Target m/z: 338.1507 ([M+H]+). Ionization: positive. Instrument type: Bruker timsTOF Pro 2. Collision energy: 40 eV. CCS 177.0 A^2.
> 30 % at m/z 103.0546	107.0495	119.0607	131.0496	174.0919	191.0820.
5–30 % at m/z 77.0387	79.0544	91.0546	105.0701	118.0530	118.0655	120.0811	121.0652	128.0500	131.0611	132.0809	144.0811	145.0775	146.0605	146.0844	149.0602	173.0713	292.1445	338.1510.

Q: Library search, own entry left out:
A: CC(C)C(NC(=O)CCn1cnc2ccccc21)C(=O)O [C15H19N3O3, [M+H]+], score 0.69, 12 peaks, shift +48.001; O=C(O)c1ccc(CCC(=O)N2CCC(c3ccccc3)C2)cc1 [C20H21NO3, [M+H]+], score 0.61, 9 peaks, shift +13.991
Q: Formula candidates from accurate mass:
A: C14H22F3N3OS (-0.4 ppm), C19H19N3O3 (+2.3 ppm), C11H23N5O5S (+4.3 ppm), C13H20N7O2P (+5.4 ppm); 49 CHNOPSFCl formulas within 10 ppm
Q: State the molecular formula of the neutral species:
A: C19H19N3O3
Q: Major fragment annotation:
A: 131.0496 C9H7O+; 119.0607 C7H7N2+; 103.0546 C8H7+
Q: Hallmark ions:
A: 120.0811 = phenylalanine immonium, 91.0546 = benzyl/tropylium
Q: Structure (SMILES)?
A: O=C(CCn1cnc2ccccc21)NC(Cc1ccccc1)C(=O)O
